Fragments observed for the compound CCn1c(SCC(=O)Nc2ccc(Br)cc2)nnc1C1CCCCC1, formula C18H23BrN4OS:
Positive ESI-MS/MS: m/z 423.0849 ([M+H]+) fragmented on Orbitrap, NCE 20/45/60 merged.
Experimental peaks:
strong (>30%): 196.090 [C9H14N3S+] 252.116 [C12H18N3OS+] 423.084 [C18H24BrN4OS+]
medium (5-30%): 67.054 [C5H7+] 83.085 [C6H11+] 137.107 212.121 [C10H18N3S+] 227.063
